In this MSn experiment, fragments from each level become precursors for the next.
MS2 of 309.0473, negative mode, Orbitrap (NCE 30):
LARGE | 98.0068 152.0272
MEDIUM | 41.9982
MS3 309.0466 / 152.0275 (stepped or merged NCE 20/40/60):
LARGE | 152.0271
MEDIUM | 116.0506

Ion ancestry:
C14H14ClN2O2S-, minus C6H7NO2S gives C8H7ClN-
Adduct	[M-H]-
Formula	C14H15ClN2O2S
Smiles	COC(CNC(=O)Nc1cccs1)c1ccccc1Cl
